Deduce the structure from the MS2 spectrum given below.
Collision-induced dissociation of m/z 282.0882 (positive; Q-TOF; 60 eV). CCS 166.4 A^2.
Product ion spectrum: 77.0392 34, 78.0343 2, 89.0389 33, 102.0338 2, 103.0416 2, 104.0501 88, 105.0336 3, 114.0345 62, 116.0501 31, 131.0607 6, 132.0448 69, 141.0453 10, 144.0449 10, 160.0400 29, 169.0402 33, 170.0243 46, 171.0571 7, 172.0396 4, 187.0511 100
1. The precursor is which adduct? [M+H]+
2. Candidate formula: C15H11N3O3
3. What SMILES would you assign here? C#CCNC(=O)Cn1cnc2c(oc3ccccc32)c1=O
